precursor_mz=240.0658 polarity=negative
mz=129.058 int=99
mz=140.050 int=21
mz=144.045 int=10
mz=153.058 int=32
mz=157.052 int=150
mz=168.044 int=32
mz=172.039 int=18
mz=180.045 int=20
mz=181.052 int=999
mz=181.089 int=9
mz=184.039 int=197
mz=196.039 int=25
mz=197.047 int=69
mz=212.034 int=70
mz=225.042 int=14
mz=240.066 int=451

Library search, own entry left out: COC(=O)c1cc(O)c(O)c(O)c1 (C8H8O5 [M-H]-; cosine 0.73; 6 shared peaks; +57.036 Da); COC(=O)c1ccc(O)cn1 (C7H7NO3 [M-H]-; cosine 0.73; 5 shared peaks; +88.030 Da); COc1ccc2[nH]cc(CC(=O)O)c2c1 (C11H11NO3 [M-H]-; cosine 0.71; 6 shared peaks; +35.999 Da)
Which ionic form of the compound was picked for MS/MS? [M-H]-
What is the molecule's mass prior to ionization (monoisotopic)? 241.0739
So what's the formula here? C14H11NO3
Label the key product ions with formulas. 197.047 C12H7NO2-; 181.052 C12H7NO-; 153.058 C11H7N-
Resolved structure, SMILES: c1c(C(=O)OC)cc(O)c2[nH]c3ccccc3c12
Name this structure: Clausine E
Instrument: Orbitrap ID-X
Which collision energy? 45% (normalized)
